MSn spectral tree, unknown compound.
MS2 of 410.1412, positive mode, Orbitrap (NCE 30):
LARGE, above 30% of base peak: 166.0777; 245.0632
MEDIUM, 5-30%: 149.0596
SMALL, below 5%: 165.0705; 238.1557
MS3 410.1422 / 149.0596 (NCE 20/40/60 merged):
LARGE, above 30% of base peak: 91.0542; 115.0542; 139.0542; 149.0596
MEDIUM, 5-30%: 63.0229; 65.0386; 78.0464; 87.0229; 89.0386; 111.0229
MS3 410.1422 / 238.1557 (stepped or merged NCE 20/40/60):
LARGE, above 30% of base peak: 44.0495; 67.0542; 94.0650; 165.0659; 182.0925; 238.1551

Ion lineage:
C23H24NO4S+, minus C14H15NO2S gives C9H9O2+
Adduct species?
[M+H]+
Assigned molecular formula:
C23H23NO4S
SMILES:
COc1ccc(C)cc1C(=O)NC(c1ccccc1)c1cccc(S(C)(=O)=O)c1
